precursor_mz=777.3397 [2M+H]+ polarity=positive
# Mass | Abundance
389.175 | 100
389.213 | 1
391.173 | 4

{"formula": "C20H25ClN4O2", "rdbe": "10", "instrument": "Bruker timsTOF Pro 2", "collision_energy": "20 eV", "ccs": "276.0"}
